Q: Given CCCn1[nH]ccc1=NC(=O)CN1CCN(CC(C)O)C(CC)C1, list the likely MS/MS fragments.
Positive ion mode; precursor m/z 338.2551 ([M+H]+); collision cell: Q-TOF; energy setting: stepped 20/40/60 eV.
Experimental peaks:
{338.256, 1.00}; {185.165, 0.31}; {111.092, 0.21}
{156.126, 0.20}; {100.076, 0.07}; {102.092, 0.07}
{84.081, 0.06}; {112.112, 0.05}; {86.096, 0.05}
{70.065, 0.04}; {82.065, 0.04}
Collision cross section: 187.9
